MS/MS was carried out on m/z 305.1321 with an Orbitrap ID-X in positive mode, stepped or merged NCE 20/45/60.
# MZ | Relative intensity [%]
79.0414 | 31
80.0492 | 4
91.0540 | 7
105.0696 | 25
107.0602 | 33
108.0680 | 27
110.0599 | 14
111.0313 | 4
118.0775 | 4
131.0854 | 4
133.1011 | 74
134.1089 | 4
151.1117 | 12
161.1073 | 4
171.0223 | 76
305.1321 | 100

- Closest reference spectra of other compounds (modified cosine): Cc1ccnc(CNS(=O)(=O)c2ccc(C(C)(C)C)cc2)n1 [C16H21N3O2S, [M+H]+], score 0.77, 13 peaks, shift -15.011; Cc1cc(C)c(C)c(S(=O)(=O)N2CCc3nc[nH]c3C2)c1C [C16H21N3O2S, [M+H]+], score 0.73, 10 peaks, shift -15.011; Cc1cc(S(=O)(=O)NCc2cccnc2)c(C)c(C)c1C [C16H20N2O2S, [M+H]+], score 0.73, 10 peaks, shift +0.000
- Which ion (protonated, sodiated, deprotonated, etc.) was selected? [M+H]+
- what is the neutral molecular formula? C16H20N2O2S
- From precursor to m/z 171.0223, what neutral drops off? C10H14
- What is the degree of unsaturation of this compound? 8
- Can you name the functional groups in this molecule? sulfonamide, benzene ring, pyridine
- Annotated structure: Cc1cc(C)c(C)c(S(=O)(=O)NCc2ccccn2)c1C
